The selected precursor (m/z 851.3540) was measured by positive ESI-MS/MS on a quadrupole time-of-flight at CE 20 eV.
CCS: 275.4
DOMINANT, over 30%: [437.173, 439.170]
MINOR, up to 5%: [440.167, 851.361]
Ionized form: [2M+Na]+. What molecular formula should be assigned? C22H27ClN4O2.
